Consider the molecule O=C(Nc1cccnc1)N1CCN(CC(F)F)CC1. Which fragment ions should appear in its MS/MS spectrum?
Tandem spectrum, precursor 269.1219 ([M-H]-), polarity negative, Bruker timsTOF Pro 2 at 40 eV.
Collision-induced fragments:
- dominant, > 30 %: 119.024 [C6H3N2O-]
- intermediate, 5–30 %: 93.046 [C5H5N2-]
- minor, ≤ 5 %: 81.047; 91.030 [C5H3N2-]; 109.077 [C6H9N2-]; 269.122 [C12H15F2N4O-]
